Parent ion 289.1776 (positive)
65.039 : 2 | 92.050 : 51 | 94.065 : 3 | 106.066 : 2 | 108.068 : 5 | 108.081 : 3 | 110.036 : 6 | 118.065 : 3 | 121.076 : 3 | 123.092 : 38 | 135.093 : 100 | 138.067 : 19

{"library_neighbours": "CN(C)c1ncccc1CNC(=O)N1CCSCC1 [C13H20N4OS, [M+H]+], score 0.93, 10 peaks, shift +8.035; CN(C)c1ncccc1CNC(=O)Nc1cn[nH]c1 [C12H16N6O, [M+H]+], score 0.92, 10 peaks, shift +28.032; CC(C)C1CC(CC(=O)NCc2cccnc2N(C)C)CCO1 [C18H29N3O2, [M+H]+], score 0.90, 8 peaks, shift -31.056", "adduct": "[M+H]+", "candidate_formulas": "C14H20N6O (+1.6 ppm), C14H28N2S2 (+3.2 ppm), C13H24N2O5 (+6.3 ppm); 14 CHNOPSFCl formulas within 10 ppm", "formula": "C14H20N6O", "precursor_ion": "C14H21N6O+", "fragments": "138.067 C6H8N3O+, 135.093 C8H11N2+, 123.092 C7H11N2+, 110.036 C4H4N3O+, 92.050 C6H6N+", "smiles": "CCn1cc(NC(=O)NCc2cccnc2N(C)C)cn1", "instrument": "Bruker timsTOF Pro 2", "collision_energy": "40 eV", "ccs": "170.8"}
